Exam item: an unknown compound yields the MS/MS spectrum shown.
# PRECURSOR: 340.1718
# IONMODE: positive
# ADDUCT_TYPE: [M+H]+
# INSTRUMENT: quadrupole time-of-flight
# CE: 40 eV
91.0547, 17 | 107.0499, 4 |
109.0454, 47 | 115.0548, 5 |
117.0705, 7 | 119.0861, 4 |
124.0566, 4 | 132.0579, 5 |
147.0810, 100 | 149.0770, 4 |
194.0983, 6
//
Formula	C21H22FNO2
Smiles	C1(Cc2ccccc2F)(C(=O)NC2CCc3c(OC)cccc32)CC1
Name	1-[(2-fluorophenyl)methyl]-N-(4-methoxy-2,3-dihydro-1H-inden-1-yl)cyclopropane-1-carboxamide
